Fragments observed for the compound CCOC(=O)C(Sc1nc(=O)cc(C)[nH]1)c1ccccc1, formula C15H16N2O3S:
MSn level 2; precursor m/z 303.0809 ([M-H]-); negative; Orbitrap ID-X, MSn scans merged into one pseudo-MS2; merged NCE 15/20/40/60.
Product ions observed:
65.0144:5[C3HN2-] 65.9984:3 79.0301:5[C4H3N2-] 93.0094:3[C4HN2O-] 107.0250:27[C5H3N2O-] 121.0118:13[C7H5S-] 137.0065:3[C7H5OS-] 147.0148:2 149.0065:38[C8H5OS-] 189.0378:3 191.0171:4 228.0361:8[C12H8N2OS-] 229.0440:10[C12H9N2OS-] 230.0519:6[C12H10N2OS-] 257.0388:100[C13H9N2O2S-] 303.0805:4[C15H15N2O3S-]
